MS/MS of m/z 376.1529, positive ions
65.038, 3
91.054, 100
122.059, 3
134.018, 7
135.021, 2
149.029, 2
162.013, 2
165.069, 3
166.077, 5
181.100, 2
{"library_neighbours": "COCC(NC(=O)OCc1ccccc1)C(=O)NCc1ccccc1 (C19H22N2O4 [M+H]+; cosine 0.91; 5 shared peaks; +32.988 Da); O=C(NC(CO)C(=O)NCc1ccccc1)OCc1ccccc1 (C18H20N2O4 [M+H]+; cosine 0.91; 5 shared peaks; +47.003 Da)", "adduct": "[M+H-H2O]+", "formula": "C23H23NO5", "fragments": "166.077 C13H10+, 165.069 C13H9+, 91.054 C7H7+", "smiles": "c1ccc(COc2cc(C(O)C(N)C(=O)O)ccc2OCc2ccccc2)cc1", "instrument": "Orbitrap ID-X", "collision_energy": "60% (normalized)"}
